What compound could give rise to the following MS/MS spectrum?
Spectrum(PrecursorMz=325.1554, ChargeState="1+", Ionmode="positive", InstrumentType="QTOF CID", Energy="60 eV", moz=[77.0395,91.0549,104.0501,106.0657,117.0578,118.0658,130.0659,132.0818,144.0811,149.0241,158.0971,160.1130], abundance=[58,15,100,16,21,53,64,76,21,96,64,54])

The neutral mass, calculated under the [M+H]+ assumption, is 325.1554 - 1.0073 = 324.1481 Da.
Within 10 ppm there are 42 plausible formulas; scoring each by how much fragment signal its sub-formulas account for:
C16H21FN2O4 -1.3 ppm, 100%
C19H20N2O3 +2.3 ppm, 100%
C17H22F2N2S +2.9 ppm, 100%
C17H17FN6 -5.4 ppm, 85%
C16H24N2O3S -8.1 ppm, 100%
Tie-break: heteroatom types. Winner C19H20N2O3 (+2.3 ppm, RDBE 11); runner-up C16H21FN2O4 needs more element kinds.
Identify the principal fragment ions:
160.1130 C11H14N+, loss of C8H7NO3
158.0971 C11H12N+, loss of C8H9NO3
149.0241 C8H5O3+, loss of C11H16N2
144.0811 C10H10N+, loss of C9H11NO3
132.0818 C9H10N+, loss of C10H11NO3
130.0659 C9H8N+, loss of C10H13NO3
118.0658 C8H8N+, loss of C11H13NO3
104.0501 C7H6N+, loss of C12H15NO3
77.0395 C6H5+, loss of C13H16N2O3; phenyl
Confirmed: c1ccc2c(c1C(=O)NC1CCCN(c3ccccc3)C1)OCO2 (C19H20N2O3).
